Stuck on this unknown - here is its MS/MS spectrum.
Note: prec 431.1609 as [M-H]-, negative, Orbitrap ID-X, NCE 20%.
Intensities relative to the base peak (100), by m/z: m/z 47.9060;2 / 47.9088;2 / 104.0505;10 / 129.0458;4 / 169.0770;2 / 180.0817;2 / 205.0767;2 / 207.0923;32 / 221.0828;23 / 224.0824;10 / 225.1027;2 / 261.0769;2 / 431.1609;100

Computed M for [M-H]-: 431.1609 + 1.0073 = 432.1682
Mass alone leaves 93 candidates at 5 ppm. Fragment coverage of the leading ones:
C21H20F4N6 -0.9 ppm, 96%
C19H25N6O4P +1.6 ppm, 96%
C26H20N6O -3.9 ppm, 96%
C26H20N6O and C21H20F4N6 tie on the fragments. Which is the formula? C26H20N6O (-3.9 ppm, RDBE 20).
Assign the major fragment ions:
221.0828 C13H9N4-, loss of C13H10N2O
129.0458 C8H5N2-, loss of C18H14N4O
Likely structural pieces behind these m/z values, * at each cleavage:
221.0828 *n1nnc(-c2ccncc2)c1-c1ccccc1
Our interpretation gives IWP-O1 (C26H20N6O): c1(-c2c(-c3ccncc3)nnn2CC(=O)Nc2ccc(-c3ccccc3)cn2)ccccc1
